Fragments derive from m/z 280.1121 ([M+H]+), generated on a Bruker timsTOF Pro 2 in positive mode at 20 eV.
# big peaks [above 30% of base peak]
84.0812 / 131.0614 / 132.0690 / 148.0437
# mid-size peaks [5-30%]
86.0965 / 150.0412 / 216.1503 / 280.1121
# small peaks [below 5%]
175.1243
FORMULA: C13H17N3O2S
SMILES: CN(c1cccc(C#N)c1)S(=O)(=O)N1CCCCC1
